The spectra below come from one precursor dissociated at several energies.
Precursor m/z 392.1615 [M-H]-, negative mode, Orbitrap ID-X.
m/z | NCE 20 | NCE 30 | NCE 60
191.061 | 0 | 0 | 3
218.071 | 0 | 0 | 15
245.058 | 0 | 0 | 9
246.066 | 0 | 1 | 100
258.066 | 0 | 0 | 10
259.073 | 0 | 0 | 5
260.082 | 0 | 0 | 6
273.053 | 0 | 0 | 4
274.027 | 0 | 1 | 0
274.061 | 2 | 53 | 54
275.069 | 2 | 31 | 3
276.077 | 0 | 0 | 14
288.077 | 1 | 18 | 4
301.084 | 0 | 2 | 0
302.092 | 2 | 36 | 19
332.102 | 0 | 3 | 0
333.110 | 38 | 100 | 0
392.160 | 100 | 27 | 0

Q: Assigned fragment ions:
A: 302.092 C18H12N3O2-, 288.077 C17H10N3O2-, 276.077 C16H10N3O2-, 274.061 C16H8N3O2-, 246.066 C15H8N3O-
Q: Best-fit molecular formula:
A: C22H23N3O4
Q: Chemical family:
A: Organoheterocyclic compounds > Diazanaphthalenes > Benzodiazines
Q: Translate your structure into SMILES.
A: C#Cc1cccc(Nc2ncnc3cc(OCCOC)c(OCCOC)cc23)c1
Q: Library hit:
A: Erlotinib
